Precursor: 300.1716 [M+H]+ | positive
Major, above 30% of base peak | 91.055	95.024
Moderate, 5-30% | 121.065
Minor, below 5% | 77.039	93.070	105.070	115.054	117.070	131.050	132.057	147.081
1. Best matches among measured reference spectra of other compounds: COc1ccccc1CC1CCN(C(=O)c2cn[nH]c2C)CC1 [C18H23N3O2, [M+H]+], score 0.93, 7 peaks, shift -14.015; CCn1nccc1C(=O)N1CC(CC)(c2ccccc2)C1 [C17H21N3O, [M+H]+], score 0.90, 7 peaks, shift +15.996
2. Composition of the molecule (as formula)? C17H21N3O2
3. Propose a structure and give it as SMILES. COc1ccccc1CC1CCCN(C(=O)c2cc[nH]n2)C1
4. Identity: 3-[(2-methoxyphenyl)methyl]-1-(1H-pyrazole-3-carbonyl)piperidine
5. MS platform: Bruker timsTOF Pro 2
6. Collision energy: 60 eV
7. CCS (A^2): 166.8
